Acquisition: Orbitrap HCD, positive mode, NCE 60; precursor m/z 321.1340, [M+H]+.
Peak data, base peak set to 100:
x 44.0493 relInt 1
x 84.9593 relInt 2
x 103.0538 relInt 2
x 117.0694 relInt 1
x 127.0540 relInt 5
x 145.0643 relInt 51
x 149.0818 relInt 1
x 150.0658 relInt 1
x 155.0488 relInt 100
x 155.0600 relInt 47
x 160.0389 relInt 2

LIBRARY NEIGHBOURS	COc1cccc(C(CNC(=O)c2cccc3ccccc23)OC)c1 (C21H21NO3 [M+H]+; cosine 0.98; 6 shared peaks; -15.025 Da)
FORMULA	C18H16N4O2
FRAGMENTS	155.0488 C11H7O+; 127.0540 C10H7+
GROUPS	amide, benzene ring
SMILES	O=C(NCCNC(=O)c1cnccn1)c1ccc2ccccc2c1
